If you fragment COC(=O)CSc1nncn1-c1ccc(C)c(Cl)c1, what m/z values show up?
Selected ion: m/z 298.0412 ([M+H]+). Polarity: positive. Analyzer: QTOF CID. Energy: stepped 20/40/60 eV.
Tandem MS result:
mz = [125.0157,145.0766,175.0460,179.0363,180.0453,183.9988,194.0484,196.9945,202.0444,203.0519,224.0048,238.0208,266.0158,298.0422]
relInt = [7,6,4,6,6,11,4,5,7,13,10,24,70,100]
annotation = ["C7H6Cl+","","","","","","C9H9ClN3+","","","","C9H7ClN3S+","C10H9ClN3S+","C11H9ClN3OS+","C12H13ClN3O2S+"]
CCS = 163.6
